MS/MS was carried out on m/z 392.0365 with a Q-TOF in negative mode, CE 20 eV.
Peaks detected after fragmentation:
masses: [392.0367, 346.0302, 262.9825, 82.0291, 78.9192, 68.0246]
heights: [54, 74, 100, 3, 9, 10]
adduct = [M+HCOO]-
formula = C14H14BrN5O
name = 3-bromo-4-{3-hydroxy-3-[(1H-1,2,3-triazol-1-yl)methyl]pyrrolidin-1-yl}benzonitrile
smiles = N#Cc1ccc(N2CCC(O)(Cn3ccnn3)C2)c(Br)c1
